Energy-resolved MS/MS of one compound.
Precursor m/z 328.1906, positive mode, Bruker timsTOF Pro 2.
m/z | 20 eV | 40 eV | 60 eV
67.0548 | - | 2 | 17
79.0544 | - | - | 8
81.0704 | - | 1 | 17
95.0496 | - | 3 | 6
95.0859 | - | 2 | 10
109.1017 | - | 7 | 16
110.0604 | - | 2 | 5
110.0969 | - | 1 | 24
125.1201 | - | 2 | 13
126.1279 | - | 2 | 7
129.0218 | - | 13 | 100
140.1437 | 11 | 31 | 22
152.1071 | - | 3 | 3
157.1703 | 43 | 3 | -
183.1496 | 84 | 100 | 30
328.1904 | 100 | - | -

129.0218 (C5H6ClN2+) becomes the base peak at high energy, while 328.1904 (C15H27ClN5O+) holds that role at low energy.
adduct	[M+H]+
formula	C15H26ClN5O
smiles	CN1CCCC(C)(C)C1CNC(=O)NCc1nn(C)cc1Cl
